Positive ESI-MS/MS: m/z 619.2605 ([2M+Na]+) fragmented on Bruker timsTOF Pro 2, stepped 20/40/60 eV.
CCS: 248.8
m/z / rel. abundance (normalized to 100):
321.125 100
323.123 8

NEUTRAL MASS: 298.1351
FORMULA: C14H22N2O3S
